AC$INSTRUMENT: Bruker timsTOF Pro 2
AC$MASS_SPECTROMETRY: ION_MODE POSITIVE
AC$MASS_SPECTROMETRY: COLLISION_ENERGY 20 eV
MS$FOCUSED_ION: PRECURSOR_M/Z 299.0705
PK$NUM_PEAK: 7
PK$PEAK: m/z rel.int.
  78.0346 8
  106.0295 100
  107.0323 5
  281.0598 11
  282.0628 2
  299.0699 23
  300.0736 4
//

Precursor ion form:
[M+H]+
Computed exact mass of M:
298.0621
Anyone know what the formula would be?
C15H11ClN4O
What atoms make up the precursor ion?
C15H12ClN4O+
Major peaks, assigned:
281.0598 C15H10ClN4+, 106.0295 C6H4NO+, 78.0346 C5H4N+
Detected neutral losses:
H2O (water) to 281.0598
Hydrogen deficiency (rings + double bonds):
12
Give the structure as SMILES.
O=C(Nc1cccc(Cl)c1-n1cccn1)c1cccnc1
